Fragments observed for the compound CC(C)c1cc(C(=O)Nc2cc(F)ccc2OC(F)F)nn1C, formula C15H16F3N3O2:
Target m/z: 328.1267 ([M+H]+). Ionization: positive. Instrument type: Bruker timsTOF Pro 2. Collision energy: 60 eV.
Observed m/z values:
BIG PEAKS	108.0691, 136.0640, 151.0871 [C8H11N2O+]
MID-SIZE PEAKS	81.0486, 107.0612
SMALL PEAKS	82.0660, 93.0458
